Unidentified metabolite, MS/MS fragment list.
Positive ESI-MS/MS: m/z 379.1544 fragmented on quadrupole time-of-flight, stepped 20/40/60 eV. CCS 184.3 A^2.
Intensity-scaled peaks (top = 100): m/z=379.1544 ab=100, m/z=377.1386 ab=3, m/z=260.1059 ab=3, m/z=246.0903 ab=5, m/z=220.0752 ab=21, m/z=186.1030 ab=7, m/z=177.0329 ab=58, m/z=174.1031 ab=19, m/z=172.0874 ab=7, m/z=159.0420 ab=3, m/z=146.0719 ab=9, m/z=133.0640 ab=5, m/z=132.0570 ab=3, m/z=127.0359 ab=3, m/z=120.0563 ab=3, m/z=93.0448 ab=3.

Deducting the [M+H]+ adduct from the precursor gives 379.1544 - 1.0073 = 378.1471 Da.
Only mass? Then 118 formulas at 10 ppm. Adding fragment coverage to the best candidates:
C19H18F4N4 +1.0 ppm, 100%
C14H16F2N10O -1.4 ppm, 100%
C17H15FN10 +1.6 ppm, 100%
Coverage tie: C19H18F4N4 and C17H15FN10. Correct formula C19H18F4N4, mass error +1.0 ppm, RDBE 11.
Breaking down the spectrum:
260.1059 C13H14F4N+, loss of C6H5N3
246.0903 C12H12F4N+, loss of C7H7N3
220.0752 C10H10F4N+, loss of C9H9N3
186.1030 C11H12N3+, loss of C8H7F4N
177.0329 C8H5F4+, loss of C11H14N4
174.1031 C10H12N3+, loss of C9H7F4N
172.0874 C10H10N3+, loss of C9H9F4N
146.0719 C8H8N3+, loss of C11H11F4N
133.0640 C7H7N3+, loss of C12H12F4N
Matched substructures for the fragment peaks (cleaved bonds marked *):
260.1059 *C1CCCN(Cc2cc(F)cc(C(F)(F)F)c2)C1
246.0903 *CCCN(C*)Cc1cc(F)cc(C(F)(F)F)c1
186.1030 *CCCC(C*)c1nnc2ccccn12
177.0329 *Cc1cc(F)cc(C(F)(F)F)c1
Compound: Fc1cc(CN2CCCC(c3nnc4ccccn34)C2)cc(C(F)(F)F)c1; Formula: C19H18F4N4
